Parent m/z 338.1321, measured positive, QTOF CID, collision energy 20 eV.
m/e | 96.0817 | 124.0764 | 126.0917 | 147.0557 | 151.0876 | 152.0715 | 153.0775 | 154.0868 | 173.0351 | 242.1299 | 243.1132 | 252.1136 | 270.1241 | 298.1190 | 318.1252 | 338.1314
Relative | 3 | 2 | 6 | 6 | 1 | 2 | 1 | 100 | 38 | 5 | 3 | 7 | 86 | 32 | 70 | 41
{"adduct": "[M+H]+", "neutral_mass": "337.1238", "formula": "C16H17F2N3O3", "fragments": "318.1252 C16H17FN3O3+; 270.1241 C15H16N3O2+; 173.0351 C9H5N2O2+", "neutral_losses": "FH (hydrogen fluoride) to 318.1252", "name": "3-({3-[2-(difluoromethoxy)phenyl]-1,2,4-oxadiazol-5-yl}methyl)azepan-2-one", "smiles": "O=C1NCCCCC1Cc1nc(-c2ccccc2OC(F)F)no1"}
